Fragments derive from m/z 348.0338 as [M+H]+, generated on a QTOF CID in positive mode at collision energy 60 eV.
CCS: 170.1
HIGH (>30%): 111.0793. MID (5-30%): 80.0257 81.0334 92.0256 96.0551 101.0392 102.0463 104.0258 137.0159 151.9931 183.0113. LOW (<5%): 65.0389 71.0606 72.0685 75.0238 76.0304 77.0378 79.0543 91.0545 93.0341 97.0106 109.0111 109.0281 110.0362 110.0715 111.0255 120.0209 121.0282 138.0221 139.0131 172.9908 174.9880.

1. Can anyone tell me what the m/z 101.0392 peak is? C8H5+
2. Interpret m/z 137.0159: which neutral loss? C5H10ClN3O2S
3. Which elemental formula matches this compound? C13H15Cl2N3O2S
4. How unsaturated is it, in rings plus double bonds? 7
5. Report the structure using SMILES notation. Cc1nnc(CS(=O)(=O)C(C)c2ccc(Cl)c(Cl)c2)n1C
